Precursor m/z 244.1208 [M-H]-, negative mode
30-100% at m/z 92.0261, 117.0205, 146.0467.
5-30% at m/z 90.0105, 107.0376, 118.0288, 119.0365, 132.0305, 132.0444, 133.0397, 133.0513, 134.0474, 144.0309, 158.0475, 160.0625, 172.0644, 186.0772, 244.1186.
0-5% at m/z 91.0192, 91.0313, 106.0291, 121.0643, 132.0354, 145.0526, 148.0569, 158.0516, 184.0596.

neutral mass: 245.1277
formula: C12H15N5O
precursor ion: C12H14N5O-
fragments: 172.0644 C8H6N5-
smiles: OC1CCC2CCN(c3ncnc4nc[nH]c34)C12
instrument: Bruker timsTOF Pro 2
collision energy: 60 eV
ccs: 155.3
